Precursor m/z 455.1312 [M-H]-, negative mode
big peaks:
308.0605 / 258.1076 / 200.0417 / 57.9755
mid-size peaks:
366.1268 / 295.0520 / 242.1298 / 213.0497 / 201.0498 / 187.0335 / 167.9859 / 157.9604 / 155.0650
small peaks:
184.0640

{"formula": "C23H25ClN4O2S", "fragments": "258.1076 C14H16N3S-; 200.0417 C11H8N2S-; 57.9755 CNS-", "groups": "amide, methoxy, tertiary amine, thioether, benzene ring, piperidine, aryl chloride", "smiles": "c1cccc(C2=NC3(CCN(C)CC3)N=C2SCC(=O)Nc2ccc(OC)c(Cl)c2)c1", "instrument": "Orbitrap ID-X", "collision_energy": "60% (normalized)"}
